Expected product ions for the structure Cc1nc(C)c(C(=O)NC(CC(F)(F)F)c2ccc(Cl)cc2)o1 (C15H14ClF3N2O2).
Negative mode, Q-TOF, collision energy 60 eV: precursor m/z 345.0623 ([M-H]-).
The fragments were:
      m/z    Height annotation
  68.9961      0.13      CF3-
  96.0460      1.00   C5H6NO-
 135.0009      0.84
 159.9958      0.11  C9H3ClN-
 174.0091      0.05
 178.0164      0.05
 201.0194      0.05
 207.0575      0.05
Collision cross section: 178.8
